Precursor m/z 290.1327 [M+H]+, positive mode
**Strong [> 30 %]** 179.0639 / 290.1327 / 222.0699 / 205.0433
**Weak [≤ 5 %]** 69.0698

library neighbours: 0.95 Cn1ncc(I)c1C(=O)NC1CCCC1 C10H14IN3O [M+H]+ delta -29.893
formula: C15H19N3OS
smiles: Cc1cc(C(=O)NC2(C)CCC2)c(C)n1-c1nccs1
instrument: Orbitrap ID-X
collision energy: NCE 20
